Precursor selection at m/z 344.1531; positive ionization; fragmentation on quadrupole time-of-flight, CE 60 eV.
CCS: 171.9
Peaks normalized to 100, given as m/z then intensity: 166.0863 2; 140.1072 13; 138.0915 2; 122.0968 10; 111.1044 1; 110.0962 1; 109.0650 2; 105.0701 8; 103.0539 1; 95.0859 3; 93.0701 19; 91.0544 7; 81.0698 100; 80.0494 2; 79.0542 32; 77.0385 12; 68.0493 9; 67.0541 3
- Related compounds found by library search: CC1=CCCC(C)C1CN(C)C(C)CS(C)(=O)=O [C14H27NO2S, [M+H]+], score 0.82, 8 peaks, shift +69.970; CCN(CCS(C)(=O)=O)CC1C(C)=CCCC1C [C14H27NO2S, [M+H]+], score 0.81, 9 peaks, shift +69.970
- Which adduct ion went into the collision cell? [M+H]+
- Mass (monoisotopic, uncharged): 343.1453
- Neutral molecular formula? C16H25NO5S
- Detected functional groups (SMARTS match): ester; alcohol; methoxy; sulfonamide; pyrrolidine
- Assigned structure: C1C2CC3CN(S(=O)(=O)C4CCCCC4C(=O)OC)C(C2O)C13
